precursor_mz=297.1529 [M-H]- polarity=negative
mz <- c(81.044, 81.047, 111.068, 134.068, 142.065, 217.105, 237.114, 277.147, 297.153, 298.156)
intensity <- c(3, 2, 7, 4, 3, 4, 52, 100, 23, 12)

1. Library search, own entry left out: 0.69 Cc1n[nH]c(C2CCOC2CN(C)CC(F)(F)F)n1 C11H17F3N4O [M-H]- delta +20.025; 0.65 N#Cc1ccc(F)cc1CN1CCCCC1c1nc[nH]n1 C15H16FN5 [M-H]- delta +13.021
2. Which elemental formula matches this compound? C14H20F2N4O
3. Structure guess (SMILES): Cc1nnc(CNC(=O)C2CCC(F)(F)CC2)n1C1CC1
4. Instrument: Bruker timsTOF Pro 2
5. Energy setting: 20/40/60 eV combined
6. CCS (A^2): 170.3
